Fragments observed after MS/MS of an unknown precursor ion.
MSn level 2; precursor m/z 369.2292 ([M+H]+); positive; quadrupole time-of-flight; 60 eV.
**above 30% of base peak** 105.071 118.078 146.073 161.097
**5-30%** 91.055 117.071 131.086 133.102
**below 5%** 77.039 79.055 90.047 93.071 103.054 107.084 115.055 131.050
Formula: C21H28N4O2
Smiles: CC(=O)Nc1c[nH]nc1C1CCCN(C(=O)c2ccc(C(C)(C)C)cc2)C1
